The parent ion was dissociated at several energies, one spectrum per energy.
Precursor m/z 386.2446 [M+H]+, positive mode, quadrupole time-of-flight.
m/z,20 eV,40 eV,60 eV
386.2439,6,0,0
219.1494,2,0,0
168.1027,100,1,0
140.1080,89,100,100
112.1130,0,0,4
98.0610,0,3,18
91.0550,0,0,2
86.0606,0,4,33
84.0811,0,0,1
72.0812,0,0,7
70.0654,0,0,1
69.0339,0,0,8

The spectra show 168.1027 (C9H14NO2+) as the strongest signal at low energy, with 140.1080 (C8H14NO+) taking its place at high energy.
Q: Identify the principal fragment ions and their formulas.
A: 168.1027 C9H14NO2+; 140.1080 C8H14NO+; 98.0610 C5H8NO+; 86.0606 C4H8NO+
Q: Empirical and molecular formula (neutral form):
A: C22H31N3O3
Q: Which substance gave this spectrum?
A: 2-methyl-N-{1-[3-methyl-2-(2-oxopyrrolidin-1-yl)butanoyl]piperidin-4-yl}benzamide
Q: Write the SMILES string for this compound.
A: Cc1ccccc1C(=O)NC1CCN(C(=O)C(C(C)C)N2CCCC2=O)CC1
